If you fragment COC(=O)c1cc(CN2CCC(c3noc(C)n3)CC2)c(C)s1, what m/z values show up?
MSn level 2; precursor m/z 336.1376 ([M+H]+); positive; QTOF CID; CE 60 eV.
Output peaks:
over 30% at m/z 109.0112 [C6H5S+] 110.0187 [C6H6S+] 137.0061 [C7H5OS+] 141.0374 [C7H9OS+] 169.0323 [C8H9O2S+].
5 to 30% at m/z 79.0549 [C6H7+] 91.0550 97.0112 [C5H5S+] 98.0190 [C5H6S+] 111.0263 [C6H7S+] 126.0140 154.0090.
CCS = 177.6
